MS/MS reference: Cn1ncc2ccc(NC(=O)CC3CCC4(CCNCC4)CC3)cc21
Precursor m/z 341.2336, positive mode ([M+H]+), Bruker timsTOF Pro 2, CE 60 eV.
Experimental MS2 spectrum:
strong (>30%): 133.0640 [C9H9O+] 146.0718 [C8H8N3+] 148.0874 [C8H10N3+]
medium (5-30%): 67.0544 [C5H7+] 77.0387 [C6H5+] 79.0543 [C6H7+] 81.0699 [C6H9+] 91.0544 [C7H7+] 93.0700 [C7H9+] 95.0857 [C7H11+] 104.0500 105.0702 [C8H9+] 107.0858 [C8H11+] 119.0609 [C7H7N2+] 121.0763 131.0608 [C8H7N2+]
weak (<5%): 80.0492 [C5H6N+] 107.0603 123.1174 [C9H15+] 149.0713
